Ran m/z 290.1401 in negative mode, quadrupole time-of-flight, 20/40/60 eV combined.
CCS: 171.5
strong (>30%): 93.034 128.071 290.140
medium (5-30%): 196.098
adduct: [M-H]-
candidate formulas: C16H21NO4 (+1.1 ppm), C14H23F2NOS (+1.8 ppm), C14H20F3NO2 (+9.5 ppm); 17 CHNOPSFCl formulas within 10 ppm
formula: C16H21NO4
precursor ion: C16H20NO4-
rdbe: 7
groups: carboxylic acid, amide, benzene ring, pyrrolidine
smiles: CC1(C(=O)O)CCN(C(=O)CCCOc2ccccc2)C1
name: 3-methyl-1-(4-phenoxybutanoyl)pyrrolidine-3-carboxylic acid
